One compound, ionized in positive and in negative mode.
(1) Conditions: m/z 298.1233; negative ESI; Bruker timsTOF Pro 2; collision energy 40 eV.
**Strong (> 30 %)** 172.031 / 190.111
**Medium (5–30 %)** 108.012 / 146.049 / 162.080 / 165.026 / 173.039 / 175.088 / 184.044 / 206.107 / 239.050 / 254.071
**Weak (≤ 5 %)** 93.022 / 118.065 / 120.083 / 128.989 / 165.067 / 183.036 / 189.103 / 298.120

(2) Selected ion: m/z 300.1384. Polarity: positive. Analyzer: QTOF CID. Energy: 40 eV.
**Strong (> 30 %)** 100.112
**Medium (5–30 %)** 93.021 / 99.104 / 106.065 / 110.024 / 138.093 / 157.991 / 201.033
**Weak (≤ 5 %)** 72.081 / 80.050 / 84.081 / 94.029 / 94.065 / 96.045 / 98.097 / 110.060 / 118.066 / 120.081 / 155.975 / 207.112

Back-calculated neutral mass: 299.1306 from 298.1233 as [M-H]-, 299.1311 from 300.1384 as [M+H]+.
Formula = C13H21N3O3S
Fragments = from the [M+H]+ precursor, 201.033 C7H9N2O3S+, 157.991 C5H4NO3S+, 100.112 C6H14N+, 99.104 C6H13N+, 93.021 C5H3NO+
Smiles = C=C(C)CN(CC)C(=O)c1cc(S(=O)(=O)N(C)C)c[nH]1
